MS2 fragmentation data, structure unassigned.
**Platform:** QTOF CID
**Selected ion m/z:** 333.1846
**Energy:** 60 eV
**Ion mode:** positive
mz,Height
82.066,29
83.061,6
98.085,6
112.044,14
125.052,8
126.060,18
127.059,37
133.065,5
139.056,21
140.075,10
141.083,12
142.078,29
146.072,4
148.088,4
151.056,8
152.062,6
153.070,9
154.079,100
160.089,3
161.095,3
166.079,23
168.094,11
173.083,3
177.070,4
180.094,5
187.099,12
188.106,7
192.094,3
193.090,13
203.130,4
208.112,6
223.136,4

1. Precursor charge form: [M+H]+
2. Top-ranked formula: C16H21FN6O
3. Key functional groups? tertiary amine, piperazine, pyrimidine, aryl fluoride
4. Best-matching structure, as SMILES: CCc1ncnc(N2CCN(C)C(c3nc(C4CC4)no3)C2)c1F
